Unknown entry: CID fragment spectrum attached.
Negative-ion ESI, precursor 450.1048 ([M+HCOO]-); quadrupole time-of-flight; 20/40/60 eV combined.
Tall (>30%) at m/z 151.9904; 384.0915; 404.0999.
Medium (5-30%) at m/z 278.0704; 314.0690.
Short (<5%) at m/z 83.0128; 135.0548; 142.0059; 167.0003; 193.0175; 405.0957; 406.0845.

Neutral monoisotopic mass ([M+HCOO]-): 450.1048 - 44.9982 = 405.1066 Da
173 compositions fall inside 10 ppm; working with C17H19ClF3N3O3 (-0.3 ppm; RDBE 8).
Formulas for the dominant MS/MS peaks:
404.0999 C17H18ClF3N3O3-, loss of formic acid from the adduct (CH2O2)
384.0915 C17H17ClF2N3O3-, loss of CH3FO2
278.0704 C13H13ClN3O2-, loss of C5H7F3O3
193.0175 C9H6ClN2O-, loss of C9H14F3NO4
151.9904 C7H3ClNO-, loss of C11H17F3N2O4
Conclusion: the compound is O=C(NC(CO)CC(F)(F)F)C1CCN(c2noc3ccc(Cl)cc23)CC1, formula C17H19ClF3N3O3.
